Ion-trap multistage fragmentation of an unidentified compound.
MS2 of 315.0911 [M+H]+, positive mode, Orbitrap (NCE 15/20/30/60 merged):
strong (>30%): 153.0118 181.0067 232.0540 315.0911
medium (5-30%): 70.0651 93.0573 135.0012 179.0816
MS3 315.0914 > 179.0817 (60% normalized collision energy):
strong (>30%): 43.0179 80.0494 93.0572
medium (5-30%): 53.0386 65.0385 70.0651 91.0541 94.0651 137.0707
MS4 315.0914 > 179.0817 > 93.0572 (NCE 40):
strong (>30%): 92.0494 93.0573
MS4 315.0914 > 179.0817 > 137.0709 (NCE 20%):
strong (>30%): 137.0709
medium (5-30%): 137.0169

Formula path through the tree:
C15H15N4O2S+ -(C6H4N2S)-> C9H11N2O2+ -(C3H4NO2)-> C6H7N+
C15H15N4O2S+ -(C6H4N2S)-> C9H11N2O2+ -(C2H2O)-> C7H9N2O+
Q: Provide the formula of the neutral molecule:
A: C15H14N4O2S
Q: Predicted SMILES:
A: Cc1cc(C2CCCN2C(=O)c2nc3cccnc3s2)no1
